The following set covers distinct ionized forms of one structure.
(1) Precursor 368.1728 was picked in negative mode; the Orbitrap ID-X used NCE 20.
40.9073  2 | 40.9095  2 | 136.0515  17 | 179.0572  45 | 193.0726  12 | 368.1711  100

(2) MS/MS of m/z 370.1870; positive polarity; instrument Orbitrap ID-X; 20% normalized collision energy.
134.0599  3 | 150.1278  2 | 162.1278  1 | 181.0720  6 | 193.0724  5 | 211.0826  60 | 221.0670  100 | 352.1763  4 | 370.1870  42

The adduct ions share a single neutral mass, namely 369.1801 from 368.1728 as [M-H]-; 369.1797 from 370.1870 as [M+H]+.
1. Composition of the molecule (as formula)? C19H23N5O3
2. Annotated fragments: from the [M+H]+ precursor, 352.1763 C19H22N5O2+, 221.0670 C9H9N4O3+, 193.0724 C8H9N4O2+, 181.0720 C7H9N4O2+, 134.0599 C8H8NO+
3. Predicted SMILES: CCC(C)c1ccc(NC(=O)Cn2cnc3c2c(=O)n(C)c(=O)n3C)cc1
